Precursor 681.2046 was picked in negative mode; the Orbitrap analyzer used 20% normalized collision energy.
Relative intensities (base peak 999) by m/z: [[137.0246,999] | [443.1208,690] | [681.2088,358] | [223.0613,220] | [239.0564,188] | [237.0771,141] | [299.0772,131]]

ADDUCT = [M-H]-
NEUTRAL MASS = 682.2109
FORMULA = C31H38O17
CLASS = Hydroxycinnamic acids and derivatives
SMILES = c1(OC)c(OC)cc(C=CC(=O)OC2C(O)C(CO)OC2(CO)OC2OC(COC(=O)c3ccc(O)cc3)C(O)C(O)C2O)cc1OC
NAME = Tenuifoliside A
MAIN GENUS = Polygala
